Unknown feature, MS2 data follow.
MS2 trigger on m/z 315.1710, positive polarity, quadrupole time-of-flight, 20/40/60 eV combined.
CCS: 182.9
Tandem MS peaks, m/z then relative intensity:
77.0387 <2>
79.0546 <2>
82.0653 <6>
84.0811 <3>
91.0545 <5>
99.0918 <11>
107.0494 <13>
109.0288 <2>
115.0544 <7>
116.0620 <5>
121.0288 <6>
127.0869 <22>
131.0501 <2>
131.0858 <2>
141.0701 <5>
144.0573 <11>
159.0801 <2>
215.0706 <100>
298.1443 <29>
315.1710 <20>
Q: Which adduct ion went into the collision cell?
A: [M+H]+
Q: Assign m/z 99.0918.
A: C5H11N2+
Q: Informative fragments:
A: 84.0811 = tetrahydropyridinium (piperidine type), 77.0387 = phenyl
Q: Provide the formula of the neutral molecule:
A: C18H22N2O3
Q: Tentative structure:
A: Cc1oc(C(=O)N2CCCC(N)C2)cc1COc1ccccc1
